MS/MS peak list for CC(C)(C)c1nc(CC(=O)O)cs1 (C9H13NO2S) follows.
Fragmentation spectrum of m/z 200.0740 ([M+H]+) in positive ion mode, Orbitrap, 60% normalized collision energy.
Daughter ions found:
41.038 4 = C3H5+; 44.979 10; 57.070 100 = C4H9+; 70.995 75; 98.006 59 = C4H4NS+; 112.022 7; 116.016 47 = C4H6NOS+; 154.069 12 = C8H12NS+
